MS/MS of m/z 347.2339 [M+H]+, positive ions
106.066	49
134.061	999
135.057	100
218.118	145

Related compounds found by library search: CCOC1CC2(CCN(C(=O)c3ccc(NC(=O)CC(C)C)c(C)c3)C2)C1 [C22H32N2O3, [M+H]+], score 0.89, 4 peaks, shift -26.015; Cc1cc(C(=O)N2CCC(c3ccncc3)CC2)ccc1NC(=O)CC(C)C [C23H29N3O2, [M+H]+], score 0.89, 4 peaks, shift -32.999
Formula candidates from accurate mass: C20H30N2O3 (+2.8 ppm), C15H31ClN6O (+5.3 ppm), C17H31F5O (-8.3 ppm), C18H29F3N2O (+9.9 ppm); 20 CHNOPSFCl formulas within 10 ppm
What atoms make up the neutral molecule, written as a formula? C20H30N2O3
Inferred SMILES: Cc1cc(C(=O)NCC(CO)C2CCC2)ccc1NC(=O)CC(C)C
Proposed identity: N-(2-cyclobutyl-3-hydroxypropyl)-3-methyl-4-(3-methylbutanamido)benzamide
Which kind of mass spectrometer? Bruker timsTOF Pro 2
CE: 40 eV
CCS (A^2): 197.5
